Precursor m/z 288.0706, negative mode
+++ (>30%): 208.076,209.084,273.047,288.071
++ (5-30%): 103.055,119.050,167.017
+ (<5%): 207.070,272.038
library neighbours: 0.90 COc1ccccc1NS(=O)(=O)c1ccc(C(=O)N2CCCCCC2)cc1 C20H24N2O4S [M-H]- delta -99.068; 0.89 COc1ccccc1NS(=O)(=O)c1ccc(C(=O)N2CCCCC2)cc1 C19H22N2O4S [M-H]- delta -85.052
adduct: [M-H]-
formula: C15H15NO3S
fragments: 273.047 C14H11NO3S-, 167.017 C8H7O2S-, 103.055 C8H7-
smiles: C=Cc1ccc(S(=O)(=O)Nc2ccccc2OC)cc1
instrument: Bruker timsTOF Pro 2
collision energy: stepped 20/40/60 eV
ccs: 165.5
